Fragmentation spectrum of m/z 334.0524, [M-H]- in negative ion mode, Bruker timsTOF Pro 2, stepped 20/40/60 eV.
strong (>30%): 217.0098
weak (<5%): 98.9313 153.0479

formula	C13H18ClNO5S
fragments	217.0098 C9H10ClO2S-
smiles	COC(=O)C(CO)NS(=O)(=O)c1cc(C(C)C)ccc1Cl
